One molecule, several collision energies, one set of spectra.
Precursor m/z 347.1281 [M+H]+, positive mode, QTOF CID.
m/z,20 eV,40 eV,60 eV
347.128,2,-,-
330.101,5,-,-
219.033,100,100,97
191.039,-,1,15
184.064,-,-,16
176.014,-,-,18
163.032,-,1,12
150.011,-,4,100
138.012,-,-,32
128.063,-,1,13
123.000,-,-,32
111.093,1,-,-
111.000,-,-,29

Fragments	219.033 C11H8ClN2O+, 191.039 C10H8ClN2+, 111.000 C6H4Cl+
Formula	C17H19ClN4O2
Smiles	Cc1nn(-c2ccc(Cl)cc2)cc1C(=O)N(C)C1CC(C(N)=O)C1
